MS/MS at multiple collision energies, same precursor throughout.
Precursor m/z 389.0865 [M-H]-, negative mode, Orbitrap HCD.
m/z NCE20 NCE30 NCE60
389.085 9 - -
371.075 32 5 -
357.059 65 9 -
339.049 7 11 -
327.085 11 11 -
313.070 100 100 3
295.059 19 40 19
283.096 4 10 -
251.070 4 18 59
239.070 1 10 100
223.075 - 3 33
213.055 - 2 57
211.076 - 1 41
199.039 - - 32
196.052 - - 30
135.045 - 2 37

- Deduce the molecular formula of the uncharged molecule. C19H18O9
- What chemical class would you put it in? Phenylpropanoids and polyketides > Depsides and depsidones
- Which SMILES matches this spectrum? COCc1c(O)c(C(=O)O)c(C)c2c1OC(=O)c1c(C)cc(O)c(CO)c1O2
